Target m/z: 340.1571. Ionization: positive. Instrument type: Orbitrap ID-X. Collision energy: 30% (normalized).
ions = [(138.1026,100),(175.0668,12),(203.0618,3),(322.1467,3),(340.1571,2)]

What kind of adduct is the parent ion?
[M+H]+
Monoisotopic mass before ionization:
339.1495
What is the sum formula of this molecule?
C18H18FN5O
Assign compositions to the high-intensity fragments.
203.0618 C11H8FN2O+; 175.0668 C10H8FN2+; 138.1026 C7H12N3+
RDBE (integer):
12
Which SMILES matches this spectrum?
O=C(Cc1ccn(-c2ccc(F)cc2)n1)Nc1cc2n(n1)CCCC2
